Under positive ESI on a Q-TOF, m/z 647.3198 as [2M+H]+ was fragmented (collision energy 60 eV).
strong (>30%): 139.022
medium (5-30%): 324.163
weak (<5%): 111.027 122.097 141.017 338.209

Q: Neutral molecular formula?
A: C17H25NO3S
Q: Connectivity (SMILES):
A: CCOC1CC(O)C12CCN(C(=O)c1cc(C)sc1C)CC2
